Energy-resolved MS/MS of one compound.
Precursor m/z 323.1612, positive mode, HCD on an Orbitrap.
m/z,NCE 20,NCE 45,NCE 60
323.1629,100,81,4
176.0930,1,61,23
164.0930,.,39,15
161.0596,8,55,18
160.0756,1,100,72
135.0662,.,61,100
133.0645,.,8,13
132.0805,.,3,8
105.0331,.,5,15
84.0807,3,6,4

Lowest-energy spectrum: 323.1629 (C17H19N6O+) on top. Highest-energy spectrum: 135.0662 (C6H7N4+) on top.
Adduct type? [M+H]+
Q: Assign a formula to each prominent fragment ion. 176.0930 C8H10N5+, 164.0930 C7H10N5+, 160.0756 C10H10NO+, 135.0662 C6H7N4+, 133.0645 C9H9O+, 105.0331 C7H5O+
Give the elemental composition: C17H18N6O
Deduced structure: Cc1nnc2c(N3CC4CC(C3)c3cccc(=O)n3C4)nccn12
